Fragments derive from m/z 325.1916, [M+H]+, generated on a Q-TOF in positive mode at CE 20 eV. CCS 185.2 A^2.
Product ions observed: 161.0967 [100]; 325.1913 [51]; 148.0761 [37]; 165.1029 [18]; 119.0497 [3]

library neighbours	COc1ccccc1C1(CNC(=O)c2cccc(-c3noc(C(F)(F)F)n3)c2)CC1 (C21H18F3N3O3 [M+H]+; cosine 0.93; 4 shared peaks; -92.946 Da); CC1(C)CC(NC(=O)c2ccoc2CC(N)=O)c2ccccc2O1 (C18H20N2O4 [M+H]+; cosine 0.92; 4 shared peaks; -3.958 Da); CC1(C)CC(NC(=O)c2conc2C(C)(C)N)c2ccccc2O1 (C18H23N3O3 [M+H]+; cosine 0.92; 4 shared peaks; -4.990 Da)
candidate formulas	C13H24N8S (-0.4 ppm), C20H24N2O2 (+1.7 ppm), C12H29ClN6S (-6.1 ppm), C16H30ClFO3 (-7.5 ppm), C13H29N2O5P (+9.0 ppm); 27 CHNOPSFCl formulas within 10 ppm
formula	C20H24N2O2
fragments	165.1029 C9H13N2O+; 161.0967 C11H13O+; 148.0761 C9H10NO+
name	N-(2,2-dimethyl-3,4-dihydro-2H-1-benzopyran-4-yl)-4-(pyridin-2-yl)butanamide
smiles	CC1(C)CC(NC(=O)CCCc2ccccn2)c2ccccc2O1
